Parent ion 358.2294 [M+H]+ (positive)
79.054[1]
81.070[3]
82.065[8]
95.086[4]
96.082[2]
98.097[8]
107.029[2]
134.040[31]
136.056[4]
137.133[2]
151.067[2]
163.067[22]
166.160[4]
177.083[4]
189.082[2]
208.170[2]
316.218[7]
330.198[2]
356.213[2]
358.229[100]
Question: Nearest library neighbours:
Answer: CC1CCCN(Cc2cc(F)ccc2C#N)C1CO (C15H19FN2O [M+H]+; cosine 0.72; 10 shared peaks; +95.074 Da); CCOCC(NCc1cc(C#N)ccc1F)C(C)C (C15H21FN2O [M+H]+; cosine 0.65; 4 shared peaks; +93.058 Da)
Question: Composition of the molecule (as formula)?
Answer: C21H28FN3O
Question: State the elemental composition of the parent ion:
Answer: C21H29FN3O+
Question: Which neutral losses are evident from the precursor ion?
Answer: C2H2O (ketene) to 316.218
Question: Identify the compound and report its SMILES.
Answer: CC(=O)N1CCCCCC1C1CCN(Cc2cc(F)ccc2C#N)CC1
Question: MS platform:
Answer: Bruker timsTOF Pro 2
Question: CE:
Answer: stepped 20/40/60 eV
Question: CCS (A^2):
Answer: 183.6
